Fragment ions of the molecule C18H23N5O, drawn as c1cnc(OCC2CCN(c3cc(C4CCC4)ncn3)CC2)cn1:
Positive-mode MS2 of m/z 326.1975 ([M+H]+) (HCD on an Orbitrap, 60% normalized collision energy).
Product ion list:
+++ [>30%]: 202.1338 [C12H16N3+] 134.0710 [C7H8N3+]
++ [5-30%]: 174.1025 [C10H12N3+] 148.0866 [C8H10N3+] 122.0710 [C6H8N3+]
+ [<5%]: 298.1667 [C16H20N5O+] 230.1653 [C14H20N3+] 176.1181 [C10H14N3+] 160.0868 [C9H10N3+] 81.0695 [C6H9+] 69.0696 [C5H9+]
